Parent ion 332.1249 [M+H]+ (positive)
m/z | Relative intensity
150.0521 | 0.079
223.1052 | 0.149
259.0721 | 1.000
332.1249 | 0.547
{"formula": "C11H20F3N3O3S", "fragments": "259.0721 C8H14F3N2O2S+; 223.1052 C9H14F3N2O+; 150.0521 C6H7F3N+", "smiles": "CCNC(=O)CN1CC(C(F)(F)F)C(S(=O)(=O)N(C)C)C1", "instrument": "Orbitrap ID-X", "collision_energy": "NCE 20%"}
